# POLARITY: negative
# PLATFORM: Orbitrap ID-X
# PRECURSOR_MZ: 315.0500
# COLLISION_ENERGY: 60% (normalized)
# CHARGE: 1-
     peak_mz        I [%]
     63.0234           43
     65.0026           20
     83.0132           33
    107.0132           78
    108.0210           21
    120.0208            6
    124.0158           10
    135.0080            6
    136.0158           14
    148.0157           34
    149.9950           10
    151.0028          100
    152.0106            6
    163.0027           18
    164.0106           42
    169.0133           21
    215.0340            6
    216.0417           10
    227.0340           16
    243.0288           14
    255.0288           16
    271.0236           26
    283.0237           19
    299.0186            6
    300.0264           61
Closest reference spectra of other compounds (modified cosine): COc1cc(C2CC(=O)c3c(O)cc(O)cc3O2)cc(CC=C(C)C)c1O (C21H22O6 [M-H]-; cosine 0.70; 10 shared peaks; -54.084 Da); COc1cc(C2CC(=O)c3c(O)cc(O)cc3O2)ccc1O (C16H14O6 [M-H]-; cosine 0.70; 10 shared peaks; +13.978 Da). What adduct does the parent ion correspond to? [M-H]-. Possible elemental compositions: C9H14F6O3S (+1.6 ppm), C7H11F3N6O3S (+2.3 ppm), C16H12O7 (-3.2 ppm), C11H9N8O2P (-4.2 ppm), C13H12F3N2O2P (-5.0 ppm); 42 CHNOPSFCl formulas within 5 ppm. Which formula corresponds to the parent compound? C16H12O7. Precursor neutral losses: CH3 (a methyl radical) to 300.0264. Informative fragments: 151.0028 = flavonoid A-ring RDA ion (1,3A-). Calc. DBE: 11. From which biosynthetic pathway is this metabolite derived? Shikimates and Phenylpropanoids > Flavonoids. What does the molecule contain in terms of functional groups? phenol, methoxy, benzene ring. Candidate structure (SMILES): c1c(O)cc2oc(-c3ccc(OC)c(O)c3)c(O)c(=O)c2c1O. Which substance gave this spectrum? Tamarixetin. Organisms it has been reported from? Ginkgo biloba, Chromolaena odorata and 9 more.
